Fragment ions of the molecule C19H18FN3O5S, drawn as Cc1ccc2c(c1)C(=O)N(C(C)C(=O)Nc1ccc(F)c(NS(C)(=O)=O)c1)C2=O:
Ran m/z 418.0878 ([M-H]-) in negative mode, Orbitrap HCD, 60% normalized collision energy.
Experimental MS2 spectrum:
41.9981 <6>
63.9619 <5>
76.9698 <11>
125.0515 <7>
131.0246 <7>
151.0307 <47>
159.0319 <77>
160.0397 <100>
172.0398 <20>
173.0474 <6>
179.0620 <11>
186.0555 <7>
